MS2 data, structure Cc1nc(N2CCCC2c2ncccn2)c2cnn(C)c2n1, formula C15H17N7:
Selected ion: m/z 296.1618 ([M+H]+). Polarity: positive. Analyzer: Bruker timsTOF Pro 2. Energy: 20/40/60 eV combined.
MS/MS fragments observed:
#mass/charge	RA %	label
81.045	2	C4H5N2+
118.053	8	C7H6N2+
120.056	2	C6H6N3+
122.072	4	C6H8N3+
131.060	3	C8H7N2+
133.076	8	C8H9N2+
147.067	25	C7H7N4+
149.083	2	C7H9N4+
176.093	10	C8H10N5+
202.109	3	C10H12N5+
216.125	18	C11H14N5+
227.104	3
296.162	100	C15H18N7+
